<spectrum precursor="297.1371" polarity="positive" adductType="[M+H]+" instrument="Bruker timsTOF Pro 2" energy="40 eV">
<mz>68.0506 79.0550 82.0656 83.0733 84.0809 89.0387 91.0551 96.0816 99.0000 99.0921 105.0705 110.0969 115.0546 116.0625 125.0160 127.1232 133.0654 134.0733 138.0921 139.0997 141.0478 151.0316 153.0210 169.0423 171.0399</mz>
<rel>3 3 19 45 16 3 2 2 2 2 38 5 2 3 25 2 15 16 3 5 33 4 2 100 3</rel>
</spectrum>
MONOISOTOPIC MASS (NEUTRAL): 296.1292. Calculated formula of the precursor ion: C15H22ClN2O2+. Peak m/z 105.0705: C8H9+. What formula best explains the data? C15H21ClN2O2. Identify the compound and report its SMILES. Cc1ccc(Cl)c(OC(C)C(=O)N2CCC(N)CC2)c1.
